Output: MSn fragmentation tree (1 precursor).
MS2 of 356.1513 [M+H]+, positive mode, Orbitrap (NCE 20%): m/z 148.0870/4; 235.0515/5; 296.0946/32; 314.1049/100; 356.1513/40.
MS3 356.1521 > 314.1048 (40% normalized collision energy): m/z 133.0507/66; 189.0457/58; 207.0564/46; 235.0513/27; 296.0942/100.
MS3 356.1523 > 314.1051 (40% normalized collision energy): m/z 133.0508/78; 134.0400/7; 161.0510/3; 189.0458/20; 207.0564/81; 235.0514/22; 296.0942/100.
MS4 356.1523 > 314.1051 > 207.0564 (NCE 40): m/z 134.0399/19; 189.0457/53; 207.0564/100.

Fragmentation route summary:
C18H19FN5O2+ -(C3H6)-> C15H13FN5O2+
C18H19FN5O2+ -(C3H6)-> C15H13FN5O2+
FORMULA: C18H18FN5O2
SMILES: CC(C)N(C(=O)c1nn(-c2ccc(F)cc2)ccc1=O)c1cnn(C)c1
